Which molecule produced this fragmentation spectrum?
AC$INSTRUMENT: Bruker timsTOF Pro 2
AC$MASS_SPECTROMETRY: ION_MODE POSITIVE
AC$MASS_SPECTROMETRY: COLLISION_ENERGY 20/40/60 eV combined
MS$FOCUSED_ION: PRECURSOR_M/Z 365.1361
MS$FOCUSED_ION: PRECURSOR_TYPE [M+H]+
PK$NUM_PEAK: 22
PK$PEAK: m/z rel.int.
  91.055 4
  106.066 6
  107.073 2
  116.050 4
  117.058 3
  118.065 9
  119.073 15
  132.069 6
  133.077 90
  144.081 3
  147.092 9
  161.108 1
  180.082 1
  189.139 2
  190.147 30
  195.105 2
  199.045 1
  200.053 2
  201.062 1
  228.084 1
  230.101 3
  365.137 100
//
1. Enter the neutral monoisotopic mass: 364.1279
2. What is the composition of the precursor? C18H25N2O2S2+
3. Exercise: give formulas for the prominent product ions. 190.147 C12H18N2+, 133.077 C8H9N2+, 119.073 C8H9N+
4. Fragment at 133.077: C8H9N2+
5. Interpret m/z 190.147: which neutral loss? C6H7O2S2
6. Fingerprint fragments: 91.055 = benzyl/tropylium
7. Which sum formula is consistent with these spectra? C18H24N2O2S2
8. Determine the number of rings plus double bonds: 8
9. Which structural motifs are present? tertiary amine, aniline nitrogen, sulfonamide, benzene ring, thiophene
10. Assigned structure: CCCCN1Cc2cccc(NS(=O)(=O)c3ccc(CC)s3)c2C1
